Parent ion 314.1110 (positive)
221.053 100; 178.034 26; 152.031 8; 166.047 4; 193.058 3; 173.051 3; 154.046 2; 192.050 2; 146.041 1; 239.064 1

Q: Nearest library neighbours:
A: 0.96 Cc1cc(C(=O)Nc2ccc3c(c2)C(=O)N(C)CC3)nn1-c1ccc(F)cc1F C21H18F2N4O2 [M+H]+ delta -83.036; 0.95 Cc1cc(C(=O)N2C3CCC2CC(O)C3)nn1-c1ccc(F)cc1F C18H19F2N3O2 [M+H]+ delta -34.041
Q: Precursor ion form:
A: [M+H]+
Q: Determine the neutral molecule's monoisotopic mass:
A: 313.1027
Q: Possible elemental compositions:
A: C13H25Cl2NOS (+1.1 ppm), C17H13F2N3O (+3.4 ppm), C12H19F3NO3P (-5.6 ppm), C10H19NO10 (+9.0 ppm); 45 CHNOPSFCl formulas within 10 ppm
Q: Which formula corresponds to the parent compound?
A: C17H13F2N3O
Q: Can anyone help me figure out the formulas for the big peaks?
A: 221.053 C11H7F2N2O+; 193.058 C10H7F2N2+; 178.034 C9H4F2N2+
Q: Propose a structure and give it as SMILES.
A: C#CCN(CC#C)C(=O)c1cc(C)n(-c2ccc(F)cc2F)n1
Q: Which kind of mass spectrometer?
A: Bruker timsTOF Pro 2
Q: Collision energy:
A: 40 eV
Q: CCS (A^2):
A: 170.0
